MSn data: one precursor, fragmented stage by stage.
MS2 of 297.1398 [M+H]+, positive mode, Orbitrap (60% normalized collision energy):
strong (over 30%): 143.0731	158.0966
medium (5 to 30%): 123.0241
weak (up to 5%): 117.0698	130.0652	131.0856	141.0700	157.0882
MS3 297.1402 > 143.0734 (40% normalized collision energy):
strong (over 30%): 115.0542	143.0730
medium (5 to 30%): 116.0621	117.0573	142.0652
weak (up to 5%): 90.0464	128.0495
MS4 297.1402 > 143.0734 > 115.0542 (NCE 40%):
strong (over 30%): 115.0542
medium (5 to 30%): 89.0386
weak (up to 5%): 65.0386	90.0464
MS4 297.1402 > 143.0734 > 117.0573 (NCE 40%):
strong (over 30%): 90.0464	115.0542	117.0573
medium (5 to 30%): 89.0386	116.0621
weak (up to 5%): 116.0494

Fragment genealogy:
C18H18FN2O+ -(C8H9FNO)-> C10H9N+ -(CH2N)-> C9H7+
C18H18FN2O+ -(C8H9FNO)-> C10H9N+ -(C2H2)-> C8H7N+
- Which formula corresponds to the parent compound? C18H17FN2O
- What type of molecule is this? Indoles
- Compound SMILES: Cc1[nH]c2ccccc2c1CCNC(=O)c1ccccc1F
